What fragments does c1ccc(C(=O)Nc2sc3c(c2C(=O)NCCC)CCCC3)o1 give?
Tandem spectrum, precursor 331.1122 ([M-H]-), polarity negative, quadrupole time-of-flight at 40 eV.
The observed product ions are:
67.0194 32 C4H3O-
150.0021 68
151.0467 18 C8H9NS-
152.0714 39
176.0422 100 C9H8N2S-
178.0336 88 C9H8NOS-
219.0988 7 C12H15N2S-
235.0556 33 C11H11N2O2S-
246.0603 20 C13H12NO2S-
263.0876 62 C13H15N2O2S-
331.1147 11 C17H19N2O3S-
CCS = 180.5
